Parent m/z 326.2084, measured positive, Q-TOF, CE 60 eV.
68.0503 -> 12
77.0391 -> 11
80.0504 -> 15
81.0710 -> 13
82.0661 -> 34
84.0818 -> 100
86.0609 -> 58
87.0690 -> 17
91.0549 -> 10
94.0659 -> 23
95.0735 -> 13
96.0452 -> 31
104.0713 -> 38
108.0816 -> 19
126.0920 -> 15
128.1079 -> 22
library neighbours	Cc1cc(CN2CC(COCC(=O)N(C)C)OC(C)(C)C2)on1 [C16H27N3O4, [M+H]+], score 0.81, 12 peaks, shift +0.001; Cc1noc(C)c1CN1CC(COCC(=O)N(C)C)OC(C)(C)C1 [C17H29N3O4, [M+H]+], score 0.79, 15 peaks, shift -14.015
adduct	[M+H]+
formula	C16H27N3O4
fragments	104.0713 C4H10NO2+, 96.0452 C5H6NO+, 86.0609 C4H8NO+, 84.0818 C5H10N+, 82.0661 C5H8N+
rdbe	5
smiles	C1(COCC(=O)N(C)C)CN(Cc2cnoc2C)CC(C)(C)O1
